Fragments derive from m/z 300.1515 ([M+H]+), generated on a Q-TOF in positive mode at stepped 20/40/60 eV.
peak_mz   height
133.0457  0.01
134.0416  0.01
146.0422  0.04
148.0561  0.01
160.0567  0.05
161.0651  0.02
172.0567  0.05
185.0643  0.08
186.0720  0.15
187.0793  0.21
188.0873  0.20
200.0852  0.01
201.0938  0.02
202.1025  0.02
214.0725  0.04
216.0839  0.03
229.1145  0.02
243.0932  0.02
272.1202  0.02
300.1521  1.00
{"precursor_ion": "C17H19FN3O+", "fragments": "188.0873 C12H11FN+, 187.0793 C12H10FN+, 186.0720 C12H9FN+", "formula": "C17H18FN3O", "groups": "amide, primary amine, benzene ring, pyridine, pyrrolidine, aryl fluoride", "name": "(3R)-1-(2-cyclopropyl-6-fluoroquinoline-4-carbonyl)pyrrolidin-3-amine", "smiles": "NC1CCN(C(=O)c2cc(C3CC3)nc3ccc(F)cc23)C1"}
